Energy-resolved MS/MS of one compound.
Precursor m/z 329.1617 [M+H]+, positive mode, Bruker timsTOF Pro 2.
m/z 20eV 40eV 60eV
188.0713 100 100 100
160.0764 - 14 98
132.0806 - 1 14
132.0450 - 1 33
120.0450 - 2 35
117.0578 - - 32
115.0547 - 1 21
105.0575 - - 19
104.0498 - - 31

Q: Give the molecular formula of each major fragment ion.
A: 188.0713 C11H10NO2+; 160.0764 C10H10NO+; 132.0806 C9H10N+; 132.0450 C8H6NO+; 120.0450 C7H6NO+; 117.0578 C8H7N+; 115.0547 C9H7+; 105.0575 C7H7N+
Q: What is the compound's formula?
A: C17H20N4O3
Q: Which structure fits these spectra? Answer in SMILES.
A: C1CCN(c2ccc(C(=O)NC(C)(C)c3nc(C)no3)cc2)C1=O
Q: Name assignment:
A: N-[2-(3-methyl-1,2,4-oxadiazol-5-yl)propan-2-yl]-4-(2-oxopyrrolidin-1-yl)benzamide
